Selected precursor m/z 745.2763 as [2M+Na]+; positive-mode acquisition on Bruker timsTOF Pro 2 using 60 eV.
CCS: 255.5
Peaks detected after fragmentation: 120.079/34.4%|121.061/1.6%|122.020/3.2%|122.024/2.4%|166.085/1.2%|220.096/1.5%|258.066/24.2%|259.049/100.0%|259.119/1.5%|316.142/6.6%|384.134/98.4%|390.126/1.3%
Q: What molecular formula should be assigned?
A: C18H20FN3O4
Q: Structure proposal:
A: O=C(CCc1nc(-c2ccc(F)cc2)no1)NC1(C(=O)O)CCCCC1
